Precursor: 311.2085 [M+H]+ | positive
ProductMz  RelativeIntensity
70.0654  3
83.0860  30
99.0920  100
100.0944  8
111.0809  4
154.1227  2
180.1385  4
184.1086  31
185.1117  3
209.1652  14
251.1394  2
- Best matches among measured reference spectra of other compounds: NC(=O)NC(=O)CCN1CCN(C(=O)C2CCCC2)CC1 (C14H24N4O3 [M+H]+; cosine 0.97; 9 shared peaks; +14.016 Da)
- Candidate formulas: C15H26N4O3 (+2.4 ppm), C13H31N2O4P (-3.0 ppm), C14H31ClN2O3 (-3.5 ppm), C15H29ClF2N2 (+8.0 ppm), C12H30N4O3S (-8.5 ppm); 13 CHNOPSFCl formulas within 10 ppm
- What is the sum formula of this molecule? C15H26N4O3
- Sum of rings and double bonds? 5
- Structure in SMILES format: NC(=O)NC(=O)CCN1CCN(C(=O)CC2CCCC2)CC1
- Which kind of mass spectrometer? Bruker timsTOF Pro 2
- Which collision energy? 40 eV
- Collision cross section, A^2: 184.8
